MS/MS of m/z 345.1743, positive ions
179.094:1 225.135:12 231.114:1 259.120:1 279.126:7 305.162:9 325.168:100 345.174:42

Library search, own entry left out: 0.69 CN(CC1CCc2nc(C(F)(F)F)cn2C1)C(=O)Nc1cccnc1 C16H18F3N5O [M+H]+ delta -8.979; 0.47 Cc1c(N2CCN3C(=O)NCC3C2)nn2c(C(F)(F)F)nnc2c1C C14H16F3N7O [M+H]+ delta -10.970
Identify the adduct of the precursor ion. [M+H]+
Exact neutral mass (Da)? 344.1660
Possible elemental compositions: C10H28N6O3S2 (+1.7 ppm), C15H22F2N4O3 (+3.0 ppm), C16H29N2O2PS (-5.0 ppm); 49 CHNOPSFCl formulas within 10 ppm
Composition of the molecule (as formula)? C15H22F2N4O3
Predicted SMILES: C(CC(=O)N1CCC(c2n[nH]c(C(=O)OCC)n2)CC1)C(C)(F)F
Which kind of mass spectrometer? Bruker timsTOF Pro 2
Energy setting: 20 eV
Collision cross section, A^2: 175.2
